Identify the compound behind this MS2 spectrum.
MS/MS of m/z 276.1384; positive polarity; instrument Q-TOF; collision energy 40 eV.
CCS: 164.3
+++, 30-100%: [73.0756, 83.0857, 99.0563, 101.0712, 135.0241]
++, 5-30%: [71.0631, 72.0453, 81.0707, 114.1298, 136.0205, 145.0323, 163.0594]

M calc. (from [M+H]+): 276.1384 - 1.0073 = 275.1311 Da
The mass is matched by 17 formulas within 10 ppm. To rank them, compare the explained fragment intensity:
C9H15F2N7O +1.8 ppm, 75%
C11H21N3O3S +2.8 ppm, 75%
C12H14FN7 +6.0 ppm, 52%
C11H19ClFN5 -0.6 ppm, 50%
Tie-break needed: C11H21N3O3S = C9H15F2N7O on fragment coverage. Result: C11H21N3O3S (+2.8 ppm, RDBE 3).
Identify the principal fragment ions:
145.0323 C6H9O2S+, loss of C5H13N3O
114.1298 C7H16N+, loss of C4H6N2O3S
101.0712 C4H9N2O+, loss of C7H13NO2S
99.0563 C4H7N2O+, loss of C7H15NO2S
83.0857 C6H11+, loss of C5H11N3O3S
81.0707 C6H9+, loss of C5H13N3O3S
73.0756 C3H9N2+, loss of C8H13NO3S
72.0453 C3H6NO+, loss of C8H16N2O2S
Candidate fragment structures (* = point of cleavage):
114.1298 *N(C)C1CCCCC1
101.0712 *N1CCNC(=O)C1
99.0563 *N1CCNC(=O)C1
83.0857 *C1CCCCC1
These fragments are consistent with N-cyclohexyl-N-methyl-3-oxopiperazine-1-sulfonamide, C11H21N3O3S (CN(C1CCCCC1)S(=O)(=O)N1CCNC(=O)C1).
